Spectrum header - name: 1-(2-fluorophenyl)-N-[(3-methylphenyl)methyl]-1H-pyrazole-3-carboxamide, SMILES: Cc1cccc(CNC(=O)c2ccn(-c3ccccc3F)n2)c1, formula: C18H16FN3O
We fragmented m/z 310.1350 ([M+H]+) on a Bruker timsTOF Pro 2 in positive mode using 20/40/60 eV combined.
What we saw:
over 30%: 105.0701 [C8H9+] | 5 to 30%: 77.0387 [C6H5+] 79.0544 [C6H7+] 103.0545 [C8H7+] | up to 5%: 189.0466 [C10H6FN2O+]
Collision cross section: 177.7
